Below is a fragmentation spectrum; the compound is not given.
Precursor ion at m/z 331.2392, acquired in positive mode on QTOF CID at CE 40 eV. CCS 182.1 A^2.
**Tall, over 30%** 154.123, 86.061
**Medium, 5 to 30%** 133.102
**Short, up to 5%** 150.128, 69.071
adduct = [M+H]+
neutral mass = 330.2307
precursor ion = C20H31N2O2+
fragments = 154.123 C9H16NO+; 133.102 C10H13+; 86.061 C4H8NO+
formula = C20H30N2O2
rdbe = 7
groups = amide, tertiary amine, benzene ring, morpholine
name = 4-cyclopentyl-N-[2-(3,5-dimethylphenyl)ethyl]morpholine-3-carboxamide
smiles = C1CCCC1N1CCOCC1C(=O)NCCc1cc(C)cc(C)c1
